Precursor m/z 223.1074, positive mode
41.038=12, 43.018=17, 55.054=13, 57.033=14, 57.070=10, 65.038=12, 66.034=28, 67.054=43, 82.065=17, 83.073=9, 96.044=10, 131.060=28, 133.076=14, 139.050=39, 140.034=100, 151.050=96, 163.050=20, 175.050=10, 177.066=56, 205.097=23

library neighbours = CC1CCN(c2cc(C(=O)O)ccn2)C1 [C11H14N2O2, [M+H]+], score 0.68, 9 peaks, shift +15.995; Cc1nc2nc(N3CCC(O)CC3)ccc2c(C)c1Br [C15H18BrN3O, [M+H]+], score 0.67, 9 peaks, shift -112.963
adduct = [M+H]+
neutral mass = 222.1004
formula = C11H14N2O3
smiles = O=C(O)c1ccnc(N2CCCC2CO)c1
instrument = Orbitrap ID-X
collision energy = NCE 60%
